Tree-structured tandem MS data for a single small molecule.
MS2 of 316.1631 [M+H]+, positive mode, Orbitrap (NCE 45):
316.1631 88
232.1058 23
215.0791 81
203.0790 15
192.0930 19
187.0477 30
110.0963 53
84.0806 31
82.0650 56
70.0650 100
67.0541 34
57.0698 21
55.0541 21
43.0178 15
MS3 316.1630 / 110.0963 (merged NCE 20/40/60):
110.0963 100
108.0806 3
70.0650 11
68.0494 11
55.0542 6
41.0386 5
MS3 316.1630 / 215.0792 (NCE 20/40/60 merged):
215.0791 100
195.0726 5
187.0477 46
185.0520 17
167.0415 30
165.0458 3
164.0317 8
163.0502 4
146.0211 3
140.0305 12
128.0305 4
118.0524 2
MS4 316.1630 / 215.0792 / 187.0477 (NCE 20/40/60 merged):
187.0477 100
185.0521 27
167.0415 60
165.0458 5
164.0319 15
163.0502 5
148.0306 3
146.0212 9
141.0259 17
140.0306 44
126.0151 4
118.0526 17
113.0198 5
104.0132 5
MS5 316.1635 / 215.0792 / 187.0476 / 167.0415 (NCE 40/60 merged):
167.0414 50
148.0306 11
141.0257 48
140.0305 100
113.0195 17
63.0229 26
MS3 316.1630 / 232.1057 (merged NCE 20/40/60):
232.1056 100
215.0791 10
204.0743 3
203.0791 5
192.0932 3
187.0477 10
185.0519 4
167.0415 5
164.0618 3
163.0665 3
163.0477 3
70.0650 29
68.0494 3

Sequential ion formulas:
C15H21F3N3O+, minus C8H9F3N2O gives C7H12N+
C15H21F3N3O+, minus C5H11NO gives C10H10F3N2+, minus C2H4 gives C8H6F3N2+, minus FH gives C8H5F2N2+
C15H21F3N3O+, minus C5H8O gives C10H13F3N3+
FORMULA	C15H20F3N3O
SMILES	FC(F)(F)c1cccnc1NC1CCN(C2CCOCC2)C1
